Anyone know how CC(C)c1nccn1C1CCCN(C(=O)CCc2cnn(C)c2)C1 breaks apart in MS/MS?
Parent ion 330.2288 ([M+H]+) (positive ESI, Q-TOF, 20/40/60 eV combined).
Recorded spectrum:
intense: 84.081 [C5H10N+], 330.230 [C18H28N5O+] | moderate: 95.061 [C5H7N2+], 220.145 [C12H18N3O+] | faint: 111.092 [C6H11N2+], 137.071 [C7H9N2O+]
CCS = 174.8
